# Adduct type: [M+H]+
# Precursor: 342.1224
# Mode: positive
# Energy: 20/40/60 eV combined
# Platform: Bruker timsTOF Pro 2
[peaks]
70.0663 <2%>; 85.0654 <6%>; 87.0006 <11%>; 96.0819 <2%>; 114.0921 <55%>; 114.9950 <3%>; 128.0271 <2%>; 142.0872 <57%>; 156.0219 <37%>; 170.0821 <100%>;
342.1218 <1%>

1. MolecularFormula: C15H20ClN3O4
2. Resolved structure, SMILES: COc1ncc(CNC(=O)CN2CCCCC(O)C2=O)cc1Cl
3. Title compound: N-[(5-chloro-6-methoxypyridin-3-yl)methyl]-2-(3-hydroxy-2-oxoazepan-1-yl)acetamide
